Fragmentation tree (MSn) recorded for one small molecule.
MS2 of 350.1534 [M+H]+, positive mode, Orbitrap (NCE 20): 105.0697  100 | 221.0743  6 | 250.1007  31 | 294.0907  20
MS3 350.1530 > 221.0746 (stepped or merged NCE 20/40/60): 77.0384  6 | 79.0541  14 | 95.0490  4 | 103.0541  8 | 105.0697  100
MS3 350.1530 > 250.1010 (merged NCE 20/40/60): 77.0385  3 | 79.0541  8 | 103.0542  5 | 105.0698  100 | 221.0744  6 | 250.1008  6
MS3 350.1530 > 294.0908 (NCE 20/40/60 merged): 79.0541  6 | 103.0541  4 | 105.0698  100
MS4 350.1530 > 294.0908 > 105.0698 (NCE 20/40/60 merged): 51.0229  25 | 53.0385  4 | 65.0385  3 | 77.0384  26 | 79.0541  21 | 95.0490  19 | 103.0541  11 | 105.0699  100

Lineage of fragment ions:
C17H24N3O3S+ -(C6H11NO2)-> C11H13N2OS+
C17H24N3O3S+ -(C5H8O2)-> C12H16N3OS+
C17H24N3O3S+ -(C4H8)-> C13H16N3O3S+ -(C5H7N3O3S)-> C8H9+
{"formula": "C17H23N3O3S", "smiles": "Cc1ccccc1CSc1nnc(CCNC(=O)OC(C)(C)C)o1", "name": "tert-butyl 2-{5-[(2-methylbenzyl)sulfanyl]-1,3,4-oxadiazol-2-yl}ethylcarbamate"}
